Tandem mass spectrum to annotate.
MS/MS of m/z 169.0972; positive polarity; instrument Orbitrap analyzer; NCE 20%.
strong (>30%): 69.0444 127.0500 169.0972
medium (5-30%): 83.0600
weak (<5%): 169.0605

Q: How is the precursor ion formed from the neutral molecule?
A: [M+H]+
Q: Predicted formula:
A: C8H12N2O2
Q: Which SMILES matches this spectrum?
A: CC(C)C(C(=O)O)n1ccnc1
